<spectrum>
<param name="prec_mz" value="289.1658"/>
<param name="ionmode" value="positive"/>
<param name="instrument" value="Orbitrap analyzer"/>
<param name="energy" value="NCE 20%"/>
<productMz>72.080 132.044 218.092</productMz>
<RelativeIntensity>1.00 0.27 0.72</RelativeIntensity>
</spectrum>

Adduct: [M+H]+
Formula: C15H20N4O2
Smiles: O=C1NCCN1Cc1ccccc1NC(=O)N1CCCC1
